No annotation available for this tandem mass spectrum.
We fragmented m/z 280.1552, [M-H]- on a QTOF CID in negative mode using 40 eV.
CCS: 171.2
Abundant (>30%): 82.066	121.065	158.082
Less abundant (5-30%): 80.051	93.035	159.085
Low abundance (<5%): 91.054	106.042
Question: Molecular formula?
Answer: C15H23NO4
Question: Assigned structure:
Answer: COCC1(C(=O)O)CCCN1C(=O)CC1=CCCCC1
